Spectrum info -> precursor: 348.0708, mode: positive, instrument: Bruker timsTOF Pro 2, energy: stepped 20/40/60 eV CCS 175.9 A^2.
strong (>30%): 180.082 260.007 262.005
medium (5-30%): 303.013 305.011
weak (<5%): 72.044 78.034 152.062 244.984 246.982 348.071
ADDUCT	[M+H]+
FORMULA	C16H18BrN3O
SMILES	CN(C)C(=O)NC(Cc1ccccn1)c1ccc(Br)cc1
